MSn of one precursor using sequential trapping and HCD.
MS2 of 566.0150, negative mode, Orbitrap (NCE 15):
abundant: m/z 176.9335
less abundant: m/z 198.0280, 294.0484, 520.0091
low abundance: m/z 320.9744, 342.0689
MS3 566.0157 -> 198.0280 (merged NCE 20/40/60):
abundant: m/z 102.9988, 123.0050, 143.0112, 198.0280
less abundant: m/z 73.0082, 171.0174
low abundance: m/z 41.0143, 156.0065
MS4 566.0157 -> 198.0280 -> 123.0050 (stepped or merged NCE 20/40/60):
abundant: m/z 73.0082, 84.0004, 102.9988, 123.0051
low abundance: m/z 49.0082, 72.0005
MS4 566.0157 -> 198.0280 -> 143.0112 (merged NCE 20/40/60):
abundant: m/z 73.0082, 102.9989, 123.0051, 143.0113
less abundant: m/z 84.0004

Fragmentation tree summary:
C21H17Cl2F3N3O6S- -(C13H14Cl2O6S)-> C8H3F3N3- -(CHN3)-> C7H2F3-
In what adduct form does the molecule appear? [M+HCOO]-
Provide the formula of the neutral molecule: C20H16Cl2F3N3O4S
Identify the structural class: Azoles / Triazoles
Assigned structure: OCC1OC(Sc2ccc(Cl)c(Cl)c2)C(O)C(n2cc(-c3cc(F)c(F)c(F)c3)nn2)C1O
